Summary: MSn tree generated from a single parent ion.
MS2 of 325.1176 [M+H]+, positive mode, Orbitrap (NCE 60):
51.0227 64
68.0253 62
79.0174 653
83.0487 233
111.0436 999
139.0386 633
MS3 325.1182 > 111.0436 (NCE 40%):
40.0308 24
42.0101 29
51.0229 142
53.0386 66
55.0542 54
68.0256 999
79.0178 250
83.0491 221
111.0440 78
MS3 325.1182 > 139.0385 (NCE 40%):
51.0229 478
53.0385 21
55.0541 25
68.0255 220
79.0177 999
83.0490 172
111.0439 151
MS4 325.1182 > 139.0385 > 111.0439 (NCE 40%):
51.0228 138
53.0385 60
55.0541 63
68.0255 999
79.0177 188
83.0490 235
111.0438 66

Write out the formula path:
C18H17N2O4+ -(C12H10N2O2)-> C6H7O2+
C18H17N2O4+ -(C11H10N2O)-> C7H7O3+ -(CO)-> C6H7O2+
FORMULA: C18H16N2O4
SMILES: COC(=O)c1ccc(Cn2cnc(-c3ccc(C)cc3)cc2=O)o1
